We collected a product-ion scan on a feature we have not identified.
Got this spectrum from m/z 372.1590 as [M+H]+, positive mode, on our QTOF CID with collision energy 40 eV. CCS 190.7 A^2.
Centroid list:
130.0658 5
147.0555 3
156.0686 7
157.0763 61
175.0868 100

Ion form [M+H]+; neutral M computed as 372.1590 - 1.0073 = 371.1517.
Formula: C19H22ClN5O, +1.2 ppm, RDBE 11 (one of 76 candidates at 10 ppm).
How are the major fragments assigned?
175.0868 C10H11N2O+, loss of C9H12ClN3
157.0763 C10H9N2+, loss of C9H14ClN3O
156.0686 C10H8N2+, loss of C9H15ClN3O
130.0658 C9H8N+, loss of C10H15ClN4O
The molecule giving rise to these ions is O=C(c1cccnc1N1CCCC1)N1CCN(c2ccncc2Cl)CC1 (C19H22ClN5O).
